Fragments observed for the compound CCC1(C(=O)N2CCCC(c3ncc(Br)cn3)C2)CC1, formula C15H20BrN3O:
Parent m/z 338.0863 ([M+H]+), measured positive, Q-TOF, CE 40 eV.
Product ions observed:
strong (>30%): 97.066
medium (5-30%): 69.071 213.002 225.002 240.015
weak (<5%): 184.973 209.980 242.029
CCS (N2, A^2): 166.8
